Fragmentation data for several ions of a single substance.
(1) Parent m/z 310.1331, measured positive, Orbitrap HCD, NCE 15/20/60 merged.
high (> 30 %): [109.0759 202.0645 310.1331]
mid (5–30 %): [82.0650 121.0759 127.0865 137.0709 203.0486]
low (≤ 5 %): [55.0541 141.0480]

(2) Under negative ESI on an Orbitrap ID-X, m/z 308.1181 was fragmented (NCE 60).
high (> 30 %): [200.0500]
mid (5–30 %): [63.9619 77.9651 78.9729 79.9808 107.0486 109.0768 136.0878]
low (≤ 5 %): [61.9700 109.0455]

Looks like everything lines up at 309.1258 from 310.1331 as [M+H]+, 309.1254 from 308.1181 as [M-H]- neutral.
FORMULA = C13H19N5O2S
FRAGMENTS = from the [M+H]+ precursor, 202.0645 C7H12N3O2S+; 141.0480 C6H9N2S+; 121.0759 C7H9N2+; 109.0759 C6H9N2+; 55.0541 C4H7+
SMILES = CCc1cc(CNS(=O)(=O)c2cn3c(n2)CCCC3)[nH]n1
